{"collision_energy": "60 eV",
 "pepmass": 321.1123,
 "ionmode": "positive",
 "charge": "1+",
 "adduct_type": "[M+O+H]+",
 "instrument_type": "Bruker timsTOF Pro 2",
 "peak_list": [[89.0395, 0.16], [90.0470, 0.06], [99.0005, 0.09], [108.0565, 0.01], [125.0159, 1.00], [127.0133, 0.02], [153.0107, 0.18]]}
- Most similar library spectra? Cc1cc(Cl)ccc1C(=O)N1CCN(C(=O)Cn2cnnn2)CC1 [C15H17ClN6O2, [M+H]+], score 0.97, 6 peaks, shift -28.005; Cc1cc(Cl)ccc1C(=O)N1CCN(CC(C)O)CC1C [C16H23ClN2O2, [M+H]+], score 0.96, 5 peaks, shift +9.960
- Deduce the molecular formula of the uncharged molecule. C15H17ClN4O
- What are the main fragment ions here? 153.0107 C8H6ClO+; 125.0159 C7H6Cl+; 89.0395 C7H5+
- Diagnostic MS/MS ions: 125.0159 = chlorobenzyl
- Substance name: N-[(4-chlorophenyl)methyl]-1-methyl-1H,4H,5H,6H,7H-pyrazolo[4,3-c]pyridine-4-carboxamide
- Report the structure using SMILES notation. Cn1ncc2c1CCNC2C(=O)NCc1ccc(Cl)cc1
